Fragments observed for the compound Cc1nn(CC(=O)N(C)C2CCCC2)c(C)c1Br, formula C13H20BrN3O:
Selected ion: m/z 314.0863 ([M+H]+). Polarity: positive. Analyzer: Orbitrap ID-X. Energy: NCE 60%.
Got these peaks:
41.0386 3
42.0338 3
44.0495 5
69.0697 6
79.0541 5
80.0494 2
80.0619 4
81.0572 6
95.0490 3
105.9286 2
107.0603 7
108.0681 8
109.0759 3
145.9599 6
159.9756 7
174.9867 5
186.9865 100
